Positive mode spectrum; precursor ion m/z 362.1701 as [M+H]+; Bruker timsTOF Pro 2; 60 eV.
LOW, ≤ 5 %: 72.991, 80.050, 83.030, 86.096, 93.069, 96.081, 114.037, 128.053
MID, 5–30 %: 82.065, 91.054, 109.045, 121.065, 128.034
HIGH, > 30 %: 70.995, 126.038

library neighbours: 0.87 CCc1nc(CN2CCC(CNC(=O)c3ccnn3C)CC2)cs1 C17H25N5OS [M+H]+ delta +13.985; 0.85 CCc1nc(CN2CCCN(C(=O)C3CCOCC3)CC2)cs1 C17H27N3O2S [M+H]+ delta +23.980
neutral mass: 361.1624
formula: C19H24FN3OS
smiles: c1sc(CC)nc1CN1CCC(C(=O)NCc2ccc(F)cc2)CC1
